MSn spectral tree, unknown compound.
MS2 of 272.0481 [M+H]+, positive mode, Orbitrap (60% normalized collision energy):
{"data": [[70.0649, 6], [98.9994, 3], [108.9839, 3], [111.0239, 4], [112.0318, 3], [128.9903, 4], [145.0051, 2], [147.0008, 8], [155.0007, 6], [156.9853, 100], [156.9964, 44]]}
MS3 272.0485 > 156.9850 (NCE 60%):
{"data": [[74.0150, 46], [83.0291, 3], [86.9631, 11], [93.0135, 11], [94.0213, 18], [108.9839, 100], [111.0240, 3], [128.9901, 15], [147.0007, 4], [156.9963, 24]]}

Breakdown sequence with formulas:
C12H12ClFNO3+ -(C5H9NO2)-> C7H3ClFO+
Question: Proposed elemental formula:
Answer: C12H11ClFNO3
Question: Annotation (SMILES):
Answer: C(=O)(c1cccc(F)c1Cl)N1CCCC1C(=O)O
